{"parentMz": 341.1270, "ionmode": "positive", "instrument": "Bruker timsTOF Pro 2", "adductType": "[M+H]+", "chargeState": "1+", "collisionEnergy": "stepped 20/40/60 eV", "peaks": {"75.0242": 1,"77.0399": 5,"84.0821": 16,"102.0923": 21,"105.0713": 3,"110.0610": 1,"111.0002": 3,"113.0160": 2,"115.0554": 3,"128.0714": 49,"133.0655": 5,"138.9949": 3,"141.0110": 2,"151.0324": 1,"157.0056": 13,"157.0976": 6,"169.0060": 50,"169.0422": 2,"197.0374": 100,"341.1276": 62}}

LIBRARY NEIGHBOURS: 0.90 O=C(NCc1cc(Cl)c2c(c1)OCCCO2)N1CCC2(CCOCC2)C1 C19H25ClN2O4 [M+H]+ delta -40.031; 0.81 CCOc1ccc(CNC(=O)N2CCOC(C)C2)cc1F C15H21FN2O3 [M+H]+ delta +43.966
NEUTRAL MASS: 340.1190
FORMULA: C16H21ClN2O4
DIAGNOSTIC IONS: 84.0821 = tetrahydropyridinium (piperidine type); 77.0399 = phenyl
SMILES: O=C(NCc1cc(Cl)c2c(c1)OCCCO2)N1CCC(O)CC1
